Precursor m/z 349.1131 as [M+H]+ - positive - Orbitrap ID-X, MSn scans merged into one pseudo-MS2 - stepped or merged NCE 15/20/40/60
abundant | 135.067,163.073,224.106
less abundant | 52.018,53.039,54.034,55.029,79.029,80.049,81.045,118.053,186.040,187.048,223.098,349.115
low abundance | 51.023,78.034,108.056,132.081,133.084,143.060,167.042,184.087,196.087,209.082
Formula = C14H11F3N8
Fragments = 187.048 C8H6F3N2+; 186.040 C8H5F3N2+; 167.042 C8H5F2N2+; 163.073 C6H7N6+
Smiles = c1cccc2c1nc(C(F)(F)F)n2CCNc1ccc2nnnn2n1
